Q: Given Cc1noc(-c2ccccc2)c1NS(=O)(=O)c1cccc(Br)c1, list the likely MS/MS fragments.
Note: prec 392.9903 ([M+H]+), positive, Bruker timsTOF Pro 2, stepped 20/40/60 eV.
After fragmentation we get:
77.0388 (I=40);
105.0338 (I=100);
145.0768 (I=16);
154.9496 (I=14);
174.0797 (I=20);
202.9169 (I=15)
Ion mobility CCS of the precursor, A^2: 173.6
